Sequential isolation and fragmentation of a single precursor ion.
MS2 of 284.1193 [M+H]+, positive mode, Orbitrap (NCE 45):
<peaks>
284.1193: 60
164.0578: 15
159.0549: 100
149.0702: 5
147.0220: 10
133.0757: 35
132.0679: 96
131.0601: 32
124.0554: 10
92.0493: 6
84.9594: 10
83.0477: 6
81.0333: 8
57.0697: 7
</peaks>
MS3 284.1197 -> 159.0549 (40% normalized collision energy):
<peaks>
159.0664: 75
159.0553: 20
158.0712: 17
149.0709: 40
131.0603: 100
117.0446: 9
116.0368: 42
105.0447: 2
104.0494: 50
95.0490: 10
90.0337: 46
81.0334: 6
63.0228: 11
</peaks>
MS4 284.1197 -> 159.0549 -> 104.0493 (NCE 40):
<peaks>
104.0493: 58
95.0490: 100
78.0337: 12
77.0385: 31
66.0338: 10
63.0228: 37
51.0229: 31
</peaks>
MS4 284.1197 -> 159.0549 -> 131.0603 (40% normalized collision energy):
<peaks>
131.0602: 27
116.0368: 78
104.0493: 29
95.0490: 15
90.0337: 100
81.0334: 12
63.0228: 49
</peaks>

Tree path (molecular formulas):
C16H15FN3O+ -(C7H8FN)-> C9H7N2O+ -(C2HNO)-> C7H6N+
C16H15FN3O+ -(C7H8FN)-> C9H7N2O+ -(CO)-> C8H7N2+
{"formula": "C16H14FN3O", "smiles": "Cc1ccc(F)cc1NC(=O)c1ccc2c(c1)ncn2C"}
